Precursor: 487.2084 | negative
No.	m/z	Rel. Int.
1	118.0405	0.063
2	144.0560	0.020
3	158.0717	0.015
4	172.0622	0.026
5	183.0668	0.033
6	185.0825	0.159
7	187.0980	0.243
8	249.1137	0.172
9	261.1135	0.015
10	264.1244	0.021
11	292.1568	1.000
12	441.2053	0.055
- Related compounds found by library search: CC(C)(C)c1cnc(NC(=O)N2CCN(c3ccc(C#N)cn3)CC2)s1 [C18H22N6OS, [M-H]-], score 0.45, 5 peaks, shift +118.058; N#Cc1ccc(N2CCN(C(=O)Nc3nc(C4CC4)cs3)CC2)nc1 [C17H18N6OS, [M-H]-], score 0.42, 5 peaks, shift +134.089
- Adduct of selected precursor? [M+HCOO]-
- Possible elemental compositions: C19H31ClN6O4 (+1.5 ppm), C20H27ClN10 (-1.5 ppm), C17H33ClF2N6OS (+2.0 ppm), C25H26N6O2 (-3.5 ppm), C13H31F4N6O4P (+4.8 ppm); 69 CHNOPSFCl formulas within 5 ppm
- Formula: C25H26N6O2
- What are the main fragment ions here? 292.1568 C17H18N5-, 118.0405 C6H4N3-
- Superclass/class: Benzene and substituted derivatives
- Compound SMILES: COc1ccc(NC(=O)N2CCC3(C2)Nc2cccnc2N=C3NCc2ccccc2)cc1
- Instrument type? Orbitrap ID-X
- Energy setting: stepped or merged NCE 15/20/60
